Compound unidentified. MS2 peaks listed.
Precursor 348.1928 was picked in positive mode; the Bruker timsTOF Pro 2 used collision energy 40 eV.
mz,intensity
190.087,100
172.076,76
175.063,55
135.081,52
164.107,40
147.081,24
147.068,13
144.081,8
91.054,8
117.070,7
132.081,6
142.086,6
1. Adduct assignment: [M+H]+
2. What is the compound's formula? C18H25N3O4
3. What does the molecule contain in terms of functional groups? methoxy; urea; carbamate; benzene ring; piperidine
4. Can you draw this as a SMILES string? COC(=O)N1CCC(NC(=O)N2CCc3ccc(OC)cc3C2)CC1
